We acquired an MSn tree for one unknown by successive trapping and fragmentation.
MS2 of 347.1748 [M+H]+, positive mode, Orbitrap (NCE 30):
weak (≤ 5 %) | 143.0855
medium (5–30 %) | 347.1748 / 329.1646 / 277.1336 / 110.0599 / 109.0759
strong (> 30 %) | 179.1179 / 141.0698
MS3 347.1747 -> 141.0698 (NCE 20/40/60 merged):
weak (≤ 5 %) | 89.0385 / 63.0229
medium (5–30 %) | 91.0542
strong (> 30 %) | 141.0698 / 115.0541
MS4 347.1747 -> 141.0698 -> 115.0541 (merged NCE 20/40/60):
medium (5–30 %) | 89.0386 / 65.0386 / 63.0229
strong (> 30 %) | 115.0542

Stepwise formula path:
C22H23N2O2+ -(C11H14N2O2)-> C11H9+ -(C2H2)-> C9H7+
- What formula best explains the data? C22H22N2O2
- Write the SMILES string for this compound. CC(C)C(=O)Nc1cccc(NC(=O)Cc2cccc3ccccc23)c1
